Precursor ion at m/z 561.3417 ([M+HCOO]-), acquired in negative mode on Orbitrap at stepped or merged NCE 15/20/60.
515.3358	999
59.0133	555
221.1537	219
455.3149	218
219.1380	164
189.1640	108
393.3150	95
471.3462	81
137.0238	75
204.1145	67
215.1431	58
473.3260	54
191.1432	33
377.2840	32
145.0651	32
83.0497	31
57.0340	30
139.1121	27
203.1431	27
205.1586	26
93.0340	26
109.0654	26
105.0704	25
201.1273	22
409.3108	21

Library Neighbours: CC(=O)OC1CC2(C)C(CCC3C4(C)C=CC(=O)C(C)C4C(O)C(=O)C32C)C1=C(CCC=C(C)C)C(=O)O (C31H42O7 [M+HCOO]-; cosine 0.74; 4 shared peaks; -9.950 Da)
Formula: C31H48O6
Fragments: 515.3358 C31H47O6-; 221.1537 C14H21O2-; 59.0133 C2H3O2-
Neutral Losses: CH2O2 (formic acid from the adduct) to 515.3358
Class: Steroid esters
Groups: carboxylic acid, ester, alcohol, steroid-type tetracycle, prenyl
Smiles: CC(=O)OC1CC2(C)C(CC(O)C3C4(C)CCC(O)C(C)C4CCC32C)C1=C(CCC=C(C)C)C(=O)O
Name: fusidic acid
Reported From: Escherichia coli
